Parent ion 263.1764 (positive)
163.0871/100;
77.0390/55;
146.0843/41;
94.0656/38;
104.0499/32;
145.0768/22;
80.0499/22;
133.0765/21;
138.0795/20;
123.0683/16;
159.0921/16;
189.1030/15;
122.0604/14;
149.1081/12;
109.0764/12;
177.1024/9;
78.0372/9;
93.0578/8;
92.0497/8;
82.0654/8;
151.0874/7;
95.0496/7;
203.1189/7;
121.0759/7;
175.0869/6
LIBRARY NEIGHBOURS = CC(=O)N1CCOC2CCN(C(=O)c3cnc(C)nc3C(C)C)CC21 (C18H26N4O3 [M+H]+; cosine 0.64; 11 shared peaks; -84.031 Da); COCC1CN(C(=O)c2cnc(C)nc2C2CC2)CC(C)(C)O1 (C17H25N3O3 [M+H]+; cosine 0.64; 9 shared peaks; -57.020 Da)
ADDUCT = [M+H]+
NEUTRAL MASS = 262.1681
FORMULA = C15H22N2O2
FRAGMENTS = 163.0871 C9H11N2O+; 146.0843 C9H10N2+; 145.0768 C9H9N2+; 133.0765 C8H9N2+; 104.0499 C7H6N+; 94.0656 C6H8N+; 80.0499 C5H6N+; 77.0390 C6H5+
SMILES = Cc1cc(CO)cc(N2CC(C)OC(C3CC3)C2)n1
INSTRUMENT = Bruker timsTOF Pro 2
COLLISION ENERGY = 60 eV
CCS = 167.3
